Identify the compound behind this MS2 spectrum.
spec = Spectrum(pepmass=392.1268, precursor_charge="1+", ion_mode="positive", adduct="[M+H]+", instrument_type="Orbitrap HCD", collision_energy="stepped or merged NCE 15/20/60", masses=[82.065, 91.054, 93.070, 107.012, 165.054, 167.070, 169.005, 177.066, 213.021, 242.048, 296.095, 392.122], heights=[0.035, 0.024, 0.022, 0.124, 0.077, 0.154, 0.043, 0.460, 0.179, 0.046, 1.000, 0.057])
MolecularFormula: C18H21N3O5S. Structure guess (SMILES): O=S(=O)(c1ccc2c(c1)OCCCO2)N1CCCC(Oc2cnccn2)C1.
